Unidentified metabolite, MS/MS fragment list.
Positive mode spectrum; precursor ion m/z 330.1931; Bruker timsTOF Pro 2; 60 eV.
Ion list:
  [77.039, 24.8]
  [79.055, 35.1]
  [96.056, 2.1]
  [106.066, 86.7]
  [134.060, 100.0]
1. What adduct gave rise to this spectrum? [M+H]+
2. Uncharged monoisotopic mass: 329.1852
3. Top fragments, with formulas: 134.060 C8H8NO+, 106.066 C7H8N+, 77.039 C6H5+
4. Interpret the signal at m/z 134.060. C8H8NO+
5. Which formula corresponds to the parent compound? C17H23N5O2
6. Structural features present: amide; benzene ring
7. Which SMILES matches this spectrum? CC(C)CC(=O)Nc1ccc(C(=O)NCc2cnn(C)n2)cc1C
